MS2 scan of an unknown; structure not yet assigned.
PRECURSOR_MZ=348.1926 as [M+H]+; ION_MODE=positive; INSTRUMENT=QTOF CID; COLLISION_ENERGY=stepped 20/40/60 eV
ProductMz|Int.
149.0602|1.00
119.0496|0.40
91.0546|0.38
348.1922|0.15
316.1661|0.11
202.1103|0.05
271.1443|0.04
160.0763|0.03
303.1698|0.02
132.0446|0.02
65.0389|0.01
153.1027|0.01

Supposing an [M+H]+ ion, M works out to 348.1926 - 1.0073 = 347.1853 Da.
We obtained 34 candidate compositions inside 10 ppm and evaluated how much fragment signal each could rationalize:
C11H25N9O2S +0.4 ppm, 92%
C18H25N3O4 +2.4 ppm, 99%
C14H27FN5O2P -9.6 ppm, 93%
Taking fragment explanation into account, C18H25N3O4 ranks highest (+2.4 ppm; RDBE 8).
Interpretation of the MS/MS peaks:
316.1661 C17H22N3O3+, loss of methanol (CH4O)
271.1443 C16H19N2O2+, loss of C2H7NO2
202.1103 C12H14N2O+, loss of C6H12NO3
160.0763 C10H10NO+, loss of C8H16N2O3
149.0602 C9H9O2+, loss of C9H17N3O2
119.0496 C8H7O+, loss of C10H19N3O3
91.0546 C7H7+, loss of C11H19N3O4; benzyl/tropylium
The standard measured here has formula C18H25N3O4 and structure COCc1ccccc1C(=O)N1CCN(C2(C(N)=O)CCOC2)CC1.
